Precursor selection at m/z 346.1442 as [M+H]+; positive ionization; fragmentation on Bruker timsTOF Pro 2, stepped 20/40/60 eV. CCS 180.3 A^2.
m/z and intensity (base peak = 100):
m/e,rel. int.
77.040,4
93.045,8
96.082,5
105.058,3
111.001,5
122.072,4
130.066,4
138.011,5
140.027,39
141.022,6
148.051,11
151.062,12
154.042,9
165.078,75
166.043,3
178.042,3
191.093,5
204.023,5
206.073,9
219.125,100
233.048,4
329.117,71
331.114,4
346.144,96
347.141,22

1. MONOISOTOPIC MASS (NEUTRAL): 345.1356
2. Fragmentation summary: 329.117 C17H18ClN4O+, 219.125 C11H15N4O+, 165.078 C7H9N4O+, 151.062 C6H7N4O+, 140.027 C7H7ClN+
3. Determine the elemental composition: C17H20ClN5O
4. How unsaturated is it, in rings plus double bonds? 10
5. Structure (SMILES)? NC(=O)c1ccc(N2CCCC(CNc3ccc(Cl)cc3)C2)nn1
